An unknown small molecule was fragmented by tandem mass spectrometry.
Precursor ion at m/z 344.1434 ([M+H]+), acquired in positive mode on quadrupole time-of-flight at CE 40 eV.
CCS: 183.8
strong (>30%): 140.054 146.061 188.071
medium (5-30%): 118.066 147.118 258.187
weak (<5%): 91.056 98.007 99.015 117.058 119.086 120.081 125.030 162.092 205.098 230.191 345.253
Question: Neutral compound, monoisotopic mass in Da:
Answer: 343.1354
Question: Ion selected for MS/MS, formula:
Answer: C18H22N3O2S+
Question: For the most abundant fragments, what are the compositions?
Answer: 188.071 C11H10NO2+, 146.061 C9H8NO+, 140.054 C7H10NS+
Question: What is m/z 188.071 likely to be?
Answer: C11H10NO2+
Question: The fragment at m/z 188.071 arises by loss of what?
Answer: C7H12N2S
Question: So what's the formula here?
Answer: C18H21N3O2S
Question: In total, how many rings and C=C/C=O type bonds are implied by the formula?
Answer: 10
Question: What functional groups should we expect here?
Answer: amide, benzene ring, thiazole
Question: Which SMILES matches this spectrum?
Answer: CCC(C)(NC(=O)c1ccc2c(c1)CCN2C(C)=O)c1nccs1
